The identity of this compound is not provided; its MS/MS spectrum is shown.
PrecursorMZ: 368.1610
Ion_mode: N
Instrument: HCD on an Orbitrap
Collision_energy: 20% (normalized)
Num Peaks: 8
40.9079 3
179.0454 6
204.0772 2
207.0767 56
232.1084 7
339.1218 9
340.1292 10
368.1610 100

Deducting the [M-H]- adduct from the precursor gives 368.1610 + 1.0073 = 369.1683 Da.
Tolerance 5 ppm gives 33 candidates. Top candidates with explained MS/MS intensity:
C15H24ClN7O2 +0.7 ppm, 97%
C14H24N7O3P +1.2 ppm, 97%
C20H23N3O4 -1.6 ppm, 97%
C17H24FN3O5 -4.7 ppm, 97%
Parsimony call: C20H23N3O4 (-1.6 ppm, RDBE 11) beats C15H24ClN7O2, which covers the fragments equally but needs more heteroatom kinds.
Observed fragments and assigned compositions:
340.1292 C18H18N3O4-, loss of ethylene (C2H4)
339.1218 C18H17N3O4-, loss of C2H5
232.1084 C12H14N3O2-, loss of C8H8O2
207.0767 C10H11N2O3-, loss of C10H11NO
179.0454 C8H7N2O3-, loss of C12H15NO
Substructure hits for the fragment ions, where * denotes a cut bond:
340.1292 *Oc1cn2c(cc1=O)C(=O)N(CCNC(=O)c1ccccc1C)CC2
339.1218 *Oc1cn2c(cc1=O)C(=O)N(CCNC(=O)c1ccccc1C)CC2
207.0767 *N1CCn2cc(OCC)c(=O)cc2C1=O
179.0454 *Oc1cn2c(cc1=O)C(=O)N(*)CC2
Conclusion: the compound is n12cc(OCC)c(=O)cc1C(=O)N(CCNC(=O)c1ccccc1C)CC2, formula C20H23N3O4.
